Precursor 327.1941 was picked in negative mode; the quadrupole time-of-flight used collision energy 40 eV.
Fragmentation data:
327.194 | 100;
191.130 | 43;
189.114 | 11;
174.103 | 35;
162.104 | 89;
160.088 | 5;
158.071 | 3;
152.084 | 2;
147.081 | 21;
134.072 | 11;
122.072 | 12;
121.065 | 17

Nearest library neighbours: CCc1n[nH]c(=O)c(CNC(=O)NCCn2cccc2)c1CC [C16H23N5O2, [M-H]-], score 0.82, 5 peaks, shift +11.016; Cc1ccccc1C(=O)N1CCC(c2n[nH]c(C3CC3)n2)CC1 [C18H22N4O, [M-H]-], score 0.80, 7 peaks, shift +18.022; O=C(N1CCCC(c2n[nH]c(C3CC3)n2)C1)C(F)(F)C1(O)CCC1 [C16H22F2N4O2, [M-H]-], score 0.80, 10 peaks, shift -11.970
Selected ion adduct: [M-H]-
Formulas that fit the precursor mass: C17H24N6O (+0.7 ppm), C14H25FN6O2 (-2.8 ppm), C12H30FN4O3P (-7.9 ppm); 25 CHNOPSFCl formulas within 10 ppm
Composition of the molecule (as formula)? C17H24N6O
Fragment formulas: 191.130 C10H15N4-; 189.114 C10H13N4-; 174.103 C10H12N3-; 162.104 C9H12N3-; 122.072 C6H8N3-
Please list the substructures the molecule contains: amide; piperidine; pyrazole
Can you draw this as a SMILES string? CCc1nn(C)cc1C(=O)N1CCCC(c2n[nH]c(C3CC3)n2)C1
